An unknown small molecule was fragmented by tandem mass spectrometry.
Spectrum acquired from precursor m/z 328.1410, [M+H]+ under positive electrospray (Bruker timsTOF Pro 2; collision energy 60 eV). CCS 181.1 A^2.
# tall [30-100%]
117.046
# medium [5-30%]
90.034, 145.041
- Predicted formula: C16H17N5O3
- Structure, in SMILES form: Cc1noc(C2C(C)OCCN2C(=O)c2cc3cnccc3[nH]2)n1
